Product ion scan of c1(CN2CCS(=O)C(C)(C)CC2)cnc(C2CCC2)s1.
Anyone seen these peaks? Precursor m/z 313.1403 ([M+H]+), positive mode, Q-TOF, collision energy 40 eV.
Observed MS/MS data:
152.0534	94
135.0269	60
125.0361	27
124.0220	100
119.0733	40
118.0657	29
112.0218	3
108.0815	4
106.0327	5
98.0076	6
97.0112	18
91.0549	16
77.0061	4
CCS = 176.6
